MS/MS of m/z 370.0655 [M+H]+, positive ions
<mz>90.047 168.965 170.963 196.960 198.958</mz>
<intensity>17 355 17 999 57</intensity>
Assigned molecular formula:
C16H20BrNO4
Which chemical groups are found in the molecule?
carboxylic acid, amide, benzene ring, aryl bromide
Structure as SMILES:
Cc1c(Br)cccc1C(=O)N(CCC(=O)O)C1CCOCC1
Which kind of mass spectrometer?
Bruker timsTOF Pro 2
Energy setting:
40 eV
CCS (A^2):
174.1
